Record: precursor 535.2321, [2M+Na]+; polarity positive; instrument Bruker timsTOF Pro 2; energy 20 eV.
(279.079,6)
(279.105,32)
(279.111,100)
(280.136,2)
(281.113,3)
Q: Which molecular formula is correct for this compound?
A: C15H16N2O2
Q: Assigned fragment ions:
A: 279.111 C15H16N2NaO2+
